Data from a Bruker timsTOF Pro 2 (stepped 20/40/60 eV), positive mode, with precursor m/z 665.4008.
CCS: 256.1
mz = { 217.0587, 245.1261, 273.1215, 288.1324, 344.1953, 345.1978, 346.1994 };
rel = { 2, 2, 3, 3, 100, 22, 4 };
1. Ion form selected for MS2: [2M+Na]+
2. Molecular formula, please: C17H27N3O3
3. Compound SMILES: CCC(C)c1cc(C(=O)NC(C(=O)N2CCCC2)C(C)C)on1
4. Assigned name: 3-(butan-2-yl)-N-[(2S)-3-methyl-1-oxo-1-(pyrrolidin-1-yl)butan-2-yl]-1,2-oxazole-5-carboxamide
